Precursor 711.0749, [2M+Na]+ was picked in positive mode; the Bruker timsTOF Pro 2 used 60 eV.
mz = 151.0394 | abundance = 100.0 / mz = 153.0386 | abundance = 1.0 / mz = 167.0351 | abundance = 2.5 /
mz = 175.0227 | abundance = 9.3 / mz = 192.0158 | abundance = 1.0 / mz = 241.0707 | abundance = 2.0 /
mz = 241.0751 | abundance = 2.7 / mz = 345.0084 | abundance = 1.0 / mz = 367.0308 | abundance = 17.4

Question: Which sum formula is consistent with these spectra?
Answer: C17H10F2N2O2S
